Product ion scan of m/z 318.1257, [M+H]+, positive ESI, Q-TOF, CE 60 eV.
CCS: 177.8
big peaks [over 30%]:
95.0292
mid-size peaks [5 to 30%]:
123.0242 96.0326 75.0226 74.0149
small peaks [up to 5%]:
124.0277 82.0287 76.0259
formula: C16H16FN3O3
smiles: Cc1cc(C(=O)N2CCN(C(=O)c3cccc(F)c3)CC2)on1
